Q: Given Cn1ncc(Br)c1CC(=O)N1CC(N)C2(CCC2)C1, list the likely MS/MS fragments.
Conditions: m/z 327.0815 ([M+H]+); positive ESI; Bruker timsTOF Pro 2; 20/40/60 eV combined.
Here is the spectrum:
77.0394 (6), 81.0711 (11), 93.0707 (10), 110.0970 (100), 172.9717 (51), 200.9668 (12), 310.0554 (21), 327.0824 (34)
CCS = 170.7
